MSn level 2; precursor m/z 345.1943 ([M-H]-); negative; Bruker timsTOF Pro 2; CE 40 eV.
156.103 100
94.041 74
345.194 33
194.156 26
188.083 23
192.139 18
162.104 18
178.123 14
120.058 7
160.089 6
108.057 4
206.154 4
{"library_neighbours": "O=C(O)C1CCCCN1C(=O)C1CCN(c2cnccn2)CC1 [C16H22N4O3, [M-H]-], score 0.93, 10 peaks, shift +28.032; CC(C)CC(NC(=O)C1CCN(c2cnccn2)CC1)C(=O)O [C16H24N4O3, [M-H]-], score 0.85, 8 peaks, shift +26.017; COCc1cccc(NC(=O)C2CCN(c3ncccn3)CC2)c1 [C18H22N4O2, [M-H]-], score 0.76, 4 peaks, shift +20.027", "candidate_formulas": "C18H26N4O3 (+3.1 ppm), C15H30N4O3S (-6.6 ppm), C18H29ClF2N2 (+8.2 ppm), C15H28ClFN6 (-9.3 ppm); 26 CHNOPSFCl formulas within 10 ppm", "formula": "C18H26N4O3", "fragments": "194.156 C12H20NO-; 192.139 C12H18NO-; 188.083 C10H10N3O-; 178.123 C11H16NO-; 162.104 C9H12N3-; 156.103 C8H14NO2-; 120.058 C6H6N3-; 94.041 C4H4N3-", "smiles": "O=C(O)CCC1CCCN(C(=O)C2CCN(c3cnccn3)CC2)C1", "name": "3-{1-[1-(pyrazin-2-yl)piperidine-4-carbonyl]piperidin-3-yl}propanoic acid"}
